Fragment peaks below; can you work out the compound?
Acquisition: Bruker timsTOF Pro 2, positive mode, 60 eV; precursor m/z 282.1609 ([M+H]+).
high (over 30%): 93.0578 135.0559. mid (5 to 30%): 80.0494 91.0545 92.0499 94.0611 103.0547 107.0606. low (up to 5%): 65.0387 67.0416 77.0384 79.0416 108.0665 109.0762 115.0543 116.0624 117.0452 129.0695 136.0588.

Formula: C17H19N3O
Groups: urea; benzene ring; pyridine
Smiles: C1(CNC(=O)NCc2cccnc2)(c2ccccc2)CC1
